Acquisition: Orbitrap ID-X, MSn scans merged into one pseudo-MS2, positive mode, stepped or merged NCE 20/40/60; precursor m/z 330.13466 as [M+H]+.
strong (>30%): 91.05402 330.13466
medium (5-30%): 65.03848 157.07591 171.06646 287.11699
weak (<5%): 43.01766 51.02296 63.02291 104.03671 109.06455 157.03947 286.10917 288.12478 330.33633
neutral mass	329.1277
candidate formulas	C19H23NS2 (+0.6 ppm), C19H15N5O (-0.8 ppm), C9H21F2N7S2 (+1.8 ppm); 21 CHNOPSFCl formulas within 5 ppm
formula	C19H15N5O
smiles	Cc1cccc(-c2cc3nc(-c4ccc(C)o4)c(C#N)c(N)n3n2)c1
